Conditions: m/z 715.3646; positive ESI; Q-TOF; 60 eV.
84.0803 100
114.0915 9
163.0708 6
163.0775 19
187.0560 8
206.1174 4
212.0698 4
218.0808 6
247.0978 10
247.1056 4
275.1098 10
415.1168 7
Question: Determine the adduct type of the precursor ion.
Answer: [2M+H]+
Question: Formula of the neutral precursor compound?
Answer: C18H23N5O3
Question: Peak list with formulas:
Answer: 247.0978 C15H11N4+; 84.0803 C5H10N+
Question: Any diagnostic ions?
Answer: 84.0803 = tetrahydropyridinium (piperidine type)
Question: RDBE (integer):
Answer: 10
Question: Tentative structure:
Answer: O=C(NCCc1ccc2c(c1)OCCO2)c1cn(C2CCNCC2)nn1
Question: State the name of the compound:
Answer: N-[2-(2,3-dihydro-1,4-benzodioxin-6-yl)ethyl]-1-(piperidin-4-yl)-1H-1,2,3-triazole-4-carboxamide
